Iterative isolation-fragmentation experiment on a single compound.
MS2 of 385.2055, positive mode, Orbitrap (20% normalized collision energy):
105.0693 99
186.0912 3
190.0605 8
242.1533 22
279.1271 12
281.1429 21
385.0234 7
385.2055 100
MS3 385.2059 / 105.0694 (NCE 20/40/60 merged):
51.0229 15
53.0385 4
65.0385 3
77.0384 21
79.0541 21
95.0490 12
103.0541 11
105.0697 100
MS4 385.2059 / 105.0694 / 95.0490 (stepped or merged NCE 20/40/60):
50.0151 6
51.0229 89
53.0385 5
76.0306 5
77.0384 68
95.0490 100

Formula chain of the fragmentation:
C21H29N4OS+, minus C13H20N4OS gives C8H9+
{"adduct": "[M+H]+", "formula": "C21H28N4OS", "smiles": "C(c1cc(=O)n2nc(C(C)C)sc2n1)N(Cc1ccc(C)cc1)CC(C)C"}
